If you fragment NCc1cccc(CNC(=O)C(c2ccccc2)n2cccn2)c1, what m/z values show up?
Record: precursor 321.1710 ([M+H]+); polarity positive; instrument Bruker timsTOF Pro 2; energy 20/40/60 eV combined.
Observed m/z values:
77.039 (0.09)
91.054 (0.19)
103.054 (0.08)
105.070 (0.08)
118.066 (0.17)
120.081 (0.44)
165.070 (0.09)
171.092 (0.31)
178.078 (0.69)
191.086 (0.19)
192.092 (0.10)
193.101 (0.54)
207.081 (0.10)
216.081 (0.07)
217.088 (0.09)
218.097 (0.20)
219.095 (0.09)
236.108 (1.00)
247.123 (0.15)
321.171 (0.13)
